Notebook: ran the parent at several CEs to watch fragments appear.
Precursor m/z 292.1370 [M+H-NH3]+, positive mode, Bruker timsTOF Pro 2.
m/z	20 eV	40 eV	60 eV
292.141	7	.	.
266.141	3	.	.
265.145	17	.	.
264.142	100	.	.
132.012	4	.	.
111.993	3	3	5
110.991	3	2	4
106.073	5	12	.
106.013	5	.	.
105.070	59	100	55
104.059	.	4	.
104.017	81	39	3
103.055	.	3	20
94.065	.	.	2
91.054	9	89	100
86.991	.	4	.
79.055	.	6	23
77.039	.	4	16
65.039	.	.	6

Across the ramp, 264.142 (C15H22NOS+) is the base peak at the low end and 91.054 (C7H7+) at the high end.
Question: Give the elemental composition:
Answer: C16H24N2O2S
Question: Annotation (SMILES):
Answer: CC(C)(C)C(Cc1ccccc1)NC(=O)CSCC(N)=O
